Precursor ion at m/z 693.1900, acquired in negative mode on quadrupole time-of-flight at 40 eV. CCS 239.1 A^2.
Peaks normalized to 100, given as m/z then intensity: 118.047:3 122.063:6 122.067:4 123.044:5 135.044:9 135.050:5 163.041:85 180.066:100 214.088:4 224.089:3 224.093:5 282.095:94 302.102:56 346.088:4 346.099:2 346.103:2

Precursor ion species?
[2M-H]-
Provide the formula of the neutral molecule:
C15H16F3NO5
Q: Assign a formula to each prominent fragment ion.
302.102 C14H15F3NO3-; 224.093 C11H14NO4-; 180.066 C9H10NO3-; 135.050 C5H7F2NO-; 135.044 C8H7O2-; 123.044 C5H6F3-; 118.047 C5H6F2N-
Calc. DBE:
7
Structure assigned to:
1-[2-(3-methoxyphenoxy)acetyl]-3-(trifluoromethyl)pyrrolidine-3-carboxylic acid
What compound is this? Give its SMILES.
COc1cccc(OCC(=O)N2CCC(C(=O)O)(C(F)(F)F)C2)c1
